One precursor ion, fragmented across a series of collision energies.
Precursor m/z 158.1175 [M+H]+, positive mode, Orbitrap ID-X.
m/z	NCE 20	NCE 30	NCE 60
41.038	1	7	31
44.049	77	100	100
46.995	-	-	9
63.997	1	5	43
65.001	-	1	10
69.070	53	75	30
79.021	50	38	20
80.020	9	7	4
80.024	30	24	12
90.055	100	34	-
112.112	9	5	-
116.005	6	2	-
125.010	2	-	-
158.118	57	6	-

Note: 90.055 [C3H8NO2+] is the top peak at low CE, replaced by 44.049 [C2H6N+] once the energy is high.
FRAGMENTS: 90.055 C3H8NO2+; 69.070 C5H9+; 44.049 C2H6N+; 41.038 C3H5+
FORMULA: C8H15NO2
SMILES: CC(NC1CCCC1)C(=O)O
